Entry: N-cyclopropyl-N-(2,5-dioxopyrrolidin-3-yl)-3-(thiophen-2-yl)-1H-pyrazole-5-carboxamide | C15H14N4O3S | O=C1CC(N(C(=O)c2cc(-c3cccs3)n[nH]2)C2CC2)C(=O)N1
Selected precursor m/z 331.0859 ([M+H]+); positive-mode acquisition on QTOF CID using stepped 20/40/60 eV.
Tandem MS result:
strong (>30%): 177.012
medium (5-30%): 97.011 121.011 122.007 179.008
weak (<5%): 77.039 86.097 149.017
